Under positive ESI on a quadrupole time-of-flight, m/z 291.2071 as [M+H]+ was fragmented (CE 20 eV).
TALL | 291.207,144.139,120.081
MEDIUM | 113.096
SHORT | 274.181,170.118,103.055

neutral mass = 290.1994
candidate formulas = C10H26N8S (-1.0 ppm), C17H26N2O2 (+1.4 ppm), C14H27FN2O3 (-2.6 ppm), C15H31O3P (-4.3 ppm), C16H31ClO2 (-4.9 ppm); 8 CHNOPSFCl formulas within 10 ppm
formula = C17H26N2O2
fragments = 144.139 C8H18NO+, 120.081 C8H10N+, 113.096 C7H13O+
smiles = CN(CCC1CCOCC1)C(=O)C(N)Cc1ccccc1
